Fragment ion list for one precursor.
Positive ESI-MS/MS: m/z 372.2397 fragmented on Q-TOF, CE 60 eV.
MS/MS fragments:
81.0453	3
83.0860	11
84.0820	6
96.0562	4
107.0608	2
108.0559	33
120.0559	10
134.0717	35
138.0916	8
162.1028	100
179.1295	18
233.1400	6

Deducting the [M+H]+ adduct from the precursor gives 372.2397 - 1.0073 = 371.2324 Da.
Mass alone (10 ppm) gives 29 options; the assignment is C20H29N5O2, error +0.8 ppm, RDBE 9.
Explained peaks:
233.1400 C12H17N4O+, loss of C8H13NO
179.1295 C9H15N4+, loss of C11H15NO2
162.1028 C9H12N3+, loss of C11H18N2O2
138.0916 C8H12NO+, loss of C12H18N4O
134.0717 C7H8N3+, loss of C13H22N2O2
120.0559 C6H6N3+, loss of C14H24N2O2
108.0559 C5H6N3+, loss of C15H24N2O2
84.0820 C5H10N+, loss of C15H20N4O2; tetrahydropyridinium (piperidine type)
83.0860 C6H11+, loss of C14H19N5O2
Cleavage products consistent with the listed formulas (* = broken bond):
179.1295 *NC1CCCN(c2cccnn2)C1
162.1028 *C1CCCN(c2cccnn2)C1
84.0820 *C1CCCN(*)C1
83.0860 *C1CCCCC1
Conclusion: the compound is O=C(NC1CCCN(c2cccnn2)C1)C1CN(C(=O)C2CCCCC2)C1, formula C20H29N5O2.
Caveat: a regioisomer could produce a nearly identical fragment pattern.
